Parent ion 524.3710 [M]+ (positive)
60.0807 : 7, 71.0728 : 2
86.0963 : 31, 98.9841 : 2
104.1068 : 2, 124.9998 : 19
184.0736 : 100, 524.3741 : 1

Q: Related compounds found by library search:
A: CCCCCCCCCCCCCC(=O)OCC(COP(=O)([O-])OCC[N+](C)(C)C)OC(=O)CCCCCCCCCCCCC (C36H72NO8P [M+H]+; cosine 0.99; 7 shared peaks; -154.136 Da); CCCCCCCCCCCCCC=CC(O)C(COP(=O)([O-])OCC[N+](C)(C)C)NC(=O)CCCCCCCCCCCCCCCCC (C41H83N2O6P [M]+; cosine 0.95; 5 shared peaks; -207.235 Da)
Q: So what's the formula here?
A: C26H55NO7P+
Q: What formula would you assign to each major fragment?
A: 184.0736 C5H15NO4P+, 124.9998 C2H6O4P+, 86.0963 C5H12N+
Q: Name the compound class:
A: Lipids and lipid-like molecules > Glycerophospholipids > Glycerophosphocholines
Q: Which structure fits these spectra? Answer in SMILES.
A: C(CCC)CCCCCCCCCCCCOCC(COP(=O)(O)OCC[N+](C)(C)C)OC(C)=O
Q: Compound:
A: Platelet activating factor
Q: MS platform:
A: Orbitrap ID-X
Q: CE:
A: stepped or merged NCE 20/30/60
